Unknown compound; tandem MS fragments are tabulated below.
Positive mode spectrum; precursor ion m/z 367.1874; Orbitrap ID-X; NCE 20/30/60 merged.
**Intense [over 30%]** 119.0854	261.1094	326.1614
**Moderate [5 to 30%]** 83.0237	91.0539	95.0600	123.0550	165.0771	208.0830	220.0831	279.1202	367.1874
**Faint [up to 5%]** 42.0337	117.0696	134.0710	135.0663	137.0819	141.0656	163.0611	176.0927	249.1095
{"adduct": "[M]+", "formula": "C19H23N6O2+", "smiles": "CC1=NNC2=[N+](C1C)C1C(=O)N(Cc3cc(C)ccc3C)C(=O)N(C)C1=N2"}
